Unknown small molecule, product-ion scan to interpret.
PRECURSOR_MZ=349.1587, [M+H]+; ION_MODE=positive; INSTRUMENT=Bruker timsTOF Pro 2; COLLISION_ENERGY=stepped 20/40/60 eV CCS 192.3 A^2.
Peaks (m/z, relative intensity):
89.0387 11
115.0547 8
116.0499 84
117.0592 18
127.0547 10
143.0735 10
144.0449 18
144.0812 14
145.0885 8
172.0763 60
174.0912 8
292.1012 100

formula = C18H24N2O3S
groups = amide; sulfonamide; benzene ring
smiles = c1(CN(C2CC2)S(=O)(=O)CC2CC2)ccc(C(=O)NC2CC2)cc1
name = N-cyclopropyl-4-[(N-cyclopropylcyclopropylmethanesulfonamido)methyl]benzamide
